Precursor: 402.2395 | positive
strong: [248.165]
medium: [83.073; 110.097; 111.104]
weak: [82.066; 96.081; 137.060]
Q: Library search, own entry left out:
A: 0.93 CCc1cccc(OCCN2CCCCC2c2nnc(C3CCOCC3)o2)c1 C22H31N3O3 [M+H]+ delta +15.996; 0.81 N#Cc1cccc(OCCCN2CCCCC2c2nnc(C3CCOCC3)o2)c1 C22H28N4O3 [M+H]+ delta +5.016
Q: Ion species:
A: [M+H]+
Q: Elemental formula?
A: C22H31N3O4
Q: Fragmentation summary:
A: 248.165 C15H22NO2+; 111.104 C7H13N+; 110.097 C7H12N+; 96.081 C6H10N+; 83.073 C5H9N+
Q: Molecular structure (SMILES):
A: C1CC(c2nnc(C3CCCCN3CCOc3ccccc3OCC)o2)CCO1
Q: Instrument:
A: Bruker timsTOF Pro 2
Q: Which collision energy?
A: 20/40/60 eV combined
Q: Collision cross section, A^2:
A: 199.2
